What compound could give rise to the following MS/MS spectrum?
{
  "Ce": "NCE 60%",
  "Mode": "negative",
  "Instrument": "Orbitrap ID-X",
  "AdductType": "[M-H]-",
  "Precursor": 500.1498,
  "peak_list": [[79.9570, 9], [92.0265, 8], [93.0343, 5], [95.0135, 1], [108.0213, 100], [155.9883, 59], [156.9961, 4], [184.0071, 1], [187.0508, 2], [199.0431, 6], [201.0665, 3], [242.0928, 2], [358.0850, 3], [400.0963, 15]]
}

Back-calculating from [M-H]-, 500.1498 + 1.0073 yields a neutral mass of 501.1571 Da.
Candidate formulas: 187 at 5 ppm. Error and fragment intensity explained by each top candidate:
C24H27N3O7S +0.2 ppm, 100%
C23H33FNO4PS2 -0.4 ppm, 100%
C17H32F4NO7PS -0.5 ppm, 98%
C26H24N5O4P +1.0 ppm, 96%
C20H30Cl2N7O2P -1.0 ppm, 96%
Rather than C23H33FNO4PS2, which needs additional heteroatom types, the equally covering C24H27N3O7S is selected (+0.2 ppm, RDBE 13).
Going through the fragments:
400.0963 C19H18N3O5S-, loss of C5H8O2
199.0431 C9H11O3S-, loss of C15H15N3O4
156.9961 C6H5O3S-, loss of C18H21N3O4
93.0343 C6H5O-, loss of C18H21N3O6S
79.9570 O3S-, loss of C24H26N3O4
Cleavage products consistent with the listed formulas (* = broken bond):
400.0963 *Oc1ccc(S(=O)(=O)N2CCN(c3ccc(-c4ncco4)c(O*)c3)CC2)cc1
199.0431 *S(=O)(=O)c1ccc(OC(C)C)cc1
156.9961 *Oc1ccc(S(*)(=O)=O)cc1
93.0343 *Oc1ccc(*)cc1
Assigned: Asapiprant / C24H27N3O7S / O=S(=O)(c1ccc(OC(C)C)cc1)N1CCN(c2ccc(-c3ncco3)c(OCC(=O)O)c2)CC1
